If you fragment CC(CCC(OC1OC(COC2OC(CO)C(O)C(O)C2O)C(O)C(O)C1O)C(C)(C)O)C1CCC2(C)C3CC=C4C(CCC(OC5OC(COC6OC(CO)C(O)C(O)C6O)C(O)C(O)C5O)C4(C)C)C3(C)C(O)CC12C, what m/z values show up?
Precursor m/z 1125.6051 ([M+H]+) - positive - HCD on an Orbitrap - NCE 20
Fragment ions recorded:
above 30% of base peak: [85.0282; 145.0494; 163.0603; 325.1134; 423.3645]
5-30%: [97.0284; 127.0390; 441.3753]
